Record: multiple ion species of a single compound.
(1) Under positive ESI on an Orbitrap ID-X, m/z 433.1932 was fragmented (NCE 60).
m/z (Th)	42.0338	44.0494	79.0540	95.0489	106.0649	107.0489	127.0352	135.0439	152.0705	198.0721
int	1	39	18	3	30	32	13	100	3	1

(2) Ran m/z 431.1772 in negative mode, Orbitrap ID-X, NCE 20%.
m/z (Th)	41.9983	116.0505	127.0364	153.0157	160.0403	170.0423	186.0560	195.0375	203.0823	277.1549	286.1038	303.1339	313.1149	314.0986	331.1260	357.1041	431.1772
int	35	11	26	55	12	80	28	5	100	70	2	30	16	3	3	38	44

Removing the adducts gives 432.1859 from 433.1932 as [M+H]+; 432.1845 from 431.1772 as [M-H]-.
formula	C23H26F2N2O4
fragments	from the [M-H]- precursor, 277.1549 C15H21N2O3-, 203.0823 C11H11N2O2-, 170.0423 C8H6F2NO-, 153.0157 C8H3F2O-, 41.9983 CNO-
class	Organic acids and derivatives > Carboxylic acids and derivatives > Amino acids, peptides, and analogues
name	dapt
smiles	CC(NC(=O)Cc1cc(F)cc(F)c1)C(=O)NC(C(=O)OC(C)(C)C)c1ccccc1
